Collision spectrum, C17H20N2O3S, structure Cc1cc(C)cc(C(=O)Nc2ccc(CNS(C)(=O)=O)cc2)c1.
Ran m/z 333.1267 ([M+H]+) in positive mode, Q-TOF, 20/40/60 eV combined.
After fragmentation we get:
SMALL [0-5%]: m/z 120.045 [C7H6NO+] / 107.086 [C8H11+] / 92.050 [C6H6N+] / 108.012 [C2H6NO2S+]
MEDIUM [5-30%]: m/z 79.055 [C6H7+] / 77.039 [C6H5+] / 333.127 [C17H21N2O3S+] / 103.055 [C8H7+]
LARGE [30-100%]: m/z 133.066 [C9H9O+] / 226.123 [C15H16NO+] / 105.070 [C8H9+] / 238.123 [C16H16NO+]
CCS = 185.7
